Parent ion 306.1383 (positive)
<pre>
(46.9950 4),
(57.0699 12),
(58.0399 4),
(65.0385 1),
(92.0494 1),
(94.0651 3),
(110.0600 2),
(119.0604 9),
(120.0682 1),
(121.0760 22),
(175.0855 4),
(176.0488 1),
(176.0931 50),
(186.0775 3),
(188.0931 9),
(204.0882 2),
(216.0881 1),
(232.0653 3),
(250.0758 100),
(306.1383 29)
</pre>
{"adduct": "[M+H]+", "formula": "C14H19N5OS", "precursor_ion": "C14H20N5OS+", "smiles": "Cc1cccc(-c2nc(NC(=O)CSC(C)(C)C)n[nH]2)n1", "instrument": "Orbitrap ID-X, MSn scans merged into one pseudo-MS2", "collision_energy": "merged NCE 20/30/40/60"}
